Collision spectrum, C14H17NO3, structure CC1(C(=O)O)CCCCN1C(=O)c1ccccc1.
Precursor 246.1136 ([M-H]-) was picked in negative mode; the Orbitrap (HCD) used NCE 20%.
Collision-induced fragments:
M 5-30%: 124.0760; 200.1073
S above 30% of base peak: 202.1231; 246.1129
